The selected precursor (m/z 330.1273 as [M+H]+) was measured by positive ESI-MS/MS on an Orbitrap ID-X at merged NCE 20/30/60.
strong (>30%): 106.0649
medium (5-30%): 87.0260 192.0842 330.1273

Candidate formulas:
C17H19N3O2S (+0.7 ppm), C13H22ClF2NO4 (-1.6 ppm), C14H23ClF3NS (+2.6 ppm), C12H14F3N7O (-3.6 ppm); 26 CHNOPSFCl formulas within 5 ppm
Deduce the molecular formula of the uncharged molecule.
C17H19N3O2S
Note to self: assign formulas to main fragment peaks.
106.0649 C7H8N+; 87.0260 C4H7S+
Can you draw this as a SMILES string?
O=C(NCCc1ccncc1)c1ccc(OC2CCSC2)nc1
